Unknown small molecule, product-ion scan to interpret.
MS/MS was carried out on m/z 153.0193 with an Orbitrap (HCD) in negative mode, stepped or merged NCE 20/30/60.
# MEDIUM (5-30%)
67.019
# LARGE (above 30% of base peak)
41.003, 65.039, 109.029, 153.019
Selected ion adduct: [M-H]-. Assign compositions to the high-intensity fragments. 109.029 C6H5O2-, 65.039 C5H5-. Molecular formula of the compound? C7H6O4. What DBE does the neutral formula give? 5. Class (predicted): Benzenoids > Benzene and substituted derivatives > Benzoic acids and derivatives. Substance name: 2,4-dihydroxybenzoic acid. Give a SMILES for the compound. O=C(O)c1ccc(O)cc1O.
